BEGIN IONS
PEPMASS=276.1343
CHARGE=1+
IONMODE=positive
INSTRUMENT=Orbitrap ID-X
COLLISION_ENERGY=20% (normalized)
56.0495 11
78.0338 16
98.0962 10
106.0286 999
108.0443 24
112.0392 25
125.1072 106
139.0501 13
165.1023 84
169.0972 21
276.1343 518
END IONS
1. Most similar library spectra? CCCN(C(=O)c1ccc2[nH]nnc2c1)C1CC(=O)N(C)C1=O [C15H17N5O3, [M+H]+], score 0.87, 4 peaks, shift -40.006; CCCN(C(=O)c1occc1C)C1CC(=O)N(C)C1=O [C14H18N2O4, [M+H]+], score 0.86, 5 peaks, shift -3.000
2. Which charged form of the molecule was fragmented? [M+H]+
3. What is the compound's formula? C14H17N3O3
4. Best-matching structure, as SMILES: CCCN(C(=O)c1cccnc1)C1CC(=O)N(C)C1=O
5. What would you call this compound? N-(1-methyl-2,5-dioxopyrrolidin-3-yl)-N-propylpyridine-3-carboxamide
